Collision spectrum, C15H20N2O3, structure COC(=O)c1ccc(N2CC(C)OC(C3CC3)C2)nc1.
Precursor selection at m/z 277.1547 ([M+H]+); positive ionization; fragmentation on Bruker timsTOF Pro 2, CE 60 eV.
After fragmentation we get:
abundant: [117.0474 121.0404 136.0399 177.0665]
less abundant: [77.0395 78.0345 91.0550 92.0504 93.0216 116.0504 119.0609 131.0610 133.0766 137.0475 143.0611 153.0664 165.0659 189.0664 203.0825]
